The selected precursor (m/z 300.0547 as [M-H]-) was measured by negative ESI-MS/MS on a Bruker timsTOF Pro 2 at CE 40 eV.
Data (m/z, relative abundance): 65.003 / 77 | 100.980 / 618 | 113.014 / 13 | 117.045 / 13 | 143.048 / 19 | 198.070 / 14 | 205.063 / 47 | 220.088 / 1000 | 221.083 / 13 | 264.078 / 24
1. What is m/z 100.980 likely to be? C4H2ClO-
2. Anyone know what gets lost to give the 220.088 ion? CHClO2
3. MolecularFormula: C15H12ClN3O2
4. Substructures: amide, benzene ring, furan, pyrazole, aryl chloride
5. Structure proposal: Cc1cc(NC(=O)c2ccoc2Cl)n(-c2ccccc2)n1
